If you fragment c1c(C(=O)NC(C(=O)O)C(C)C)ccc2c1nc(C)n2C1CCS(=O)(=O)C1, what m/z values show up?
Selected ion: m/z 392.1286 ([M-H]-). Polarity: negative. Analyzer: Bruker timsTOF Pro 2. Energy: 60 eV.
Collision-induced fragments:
{115.029,0.06|130.054,1.00 C8H6N2-|144.070,0.08 C9H8N2-|146.049,0.05|185.059,0.23|186.067,0.23 C10H8N3O-|187.124,0.02 C12H15N2-|214.098,0.18 C12H12N3O-|228.115,0.12 C13H14N3O-|230.129,0.08 C13H16N3O-}
